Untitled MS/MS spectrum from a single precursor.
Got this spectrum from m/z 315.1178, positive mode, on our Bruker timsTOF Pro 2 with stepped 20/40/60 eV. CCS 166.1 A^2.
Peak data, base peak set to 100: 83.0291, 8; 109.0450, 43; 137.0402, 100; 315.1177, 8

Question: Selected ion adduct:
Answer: [M+H]+
Question: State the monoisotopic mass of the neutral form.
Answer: 314.1100
Question: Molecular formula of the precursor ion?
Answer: C14H20FN2O3S+
Question: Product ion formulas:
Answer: 137.0402 C8H6FO+, 109.0450 C7H6F+
Question: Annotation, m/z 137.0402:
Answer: C8H6FO+
Question: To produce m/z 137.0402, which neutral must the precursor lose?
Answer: C6H14N2O2S
Question: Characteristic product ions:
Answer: 109.0450 = fluorobenzyl
Question: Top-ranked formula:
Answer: C14H19FN2O3S
Question: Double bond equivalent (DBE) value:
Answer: 6
Question: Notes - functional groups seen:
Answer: amide; sulfonamide; benzene ring; piperazine; aryl fluoride
Question: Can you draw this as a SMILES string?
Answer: Cc1cc(C(=O)N2CCN(S(C)(=O)=O)C(C)C2)ccc1F
Question: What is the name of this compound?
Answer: (2S)-4-(4-fluoro-3-methylbenzoyl)-1-methanesulfonyl-2-methylpiperazine
